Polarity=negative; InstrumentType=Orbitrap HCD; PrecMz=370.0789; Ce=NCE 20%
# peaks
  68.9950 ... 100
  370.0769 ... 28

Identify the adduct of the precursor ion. [M-H]-. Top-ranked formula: C17H11F6N3. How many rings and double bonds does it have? 11. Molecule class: 1,3,5-triazines. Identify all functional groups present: benzene ring, trifluoromethyl. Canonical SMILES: FC(F)(F)C1(C(F)(F)F)N=C(c2ccccc2)NC(c2ccccc2)=N1.
